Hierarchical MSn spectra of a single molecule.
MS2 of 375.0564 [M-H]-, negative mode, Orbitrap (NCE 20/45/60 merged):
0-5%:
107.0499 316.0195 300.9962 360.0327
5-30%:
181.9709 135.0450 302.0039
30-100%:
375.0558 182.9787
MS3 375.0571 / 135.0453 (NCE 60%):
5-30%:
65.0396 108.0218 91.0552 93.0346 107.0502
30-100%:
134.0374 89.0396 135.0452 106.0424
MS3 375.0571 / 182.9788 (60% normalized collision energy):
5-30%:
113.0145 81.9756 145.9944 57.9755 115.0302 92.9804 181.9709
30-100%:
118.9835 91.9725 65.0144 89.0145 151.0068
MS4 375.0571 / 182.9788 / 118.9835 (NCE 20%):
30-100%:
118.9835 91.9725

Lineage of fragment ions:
C18H16ClN2O3S-, minus C10H9ClN2OS gives C8H7O2-
C18H16ClN2O3S-, minus C11H12O3 gives C7H4ClN2S-
{"formula": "C18H17ClN2O3S", "smiles": "c12cc(Cl)ccc1nc(NC(=O)CCc1ccc(OC)c(OC)c1)s2"}
